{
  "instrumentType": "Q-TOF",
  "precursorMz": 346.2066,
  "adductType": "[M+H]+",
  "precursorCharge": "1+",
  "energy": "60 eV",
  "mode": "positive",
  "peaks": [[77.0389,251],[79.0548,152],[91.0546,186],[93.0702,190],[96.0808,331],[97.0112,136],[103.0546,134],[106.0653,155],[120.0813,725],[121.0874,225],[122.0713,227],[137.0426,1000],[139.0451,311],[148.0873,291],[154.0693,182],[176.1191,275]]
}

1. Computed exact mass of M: 345.1987
2. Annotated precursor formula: C18H28N5S+
3. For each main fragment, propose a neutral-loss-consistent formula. 139.0451 C7H9NS+; 137.0426 C8H9S+; 96.0808 C6H10N+
4. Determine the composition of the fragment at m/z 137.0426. C8H9S+
5. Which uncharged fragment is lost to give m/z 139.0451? C11H19N4
6. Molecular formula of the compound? C18H27N5S
7. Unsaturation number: 8
8. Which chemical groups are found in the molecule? secondary amine, aniline nitrogen, piperidine, thiazole
9. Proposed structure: Cc1ccc(N2CCCC(NCc3cnc(C(C)(C)C)s3)C2)nn1
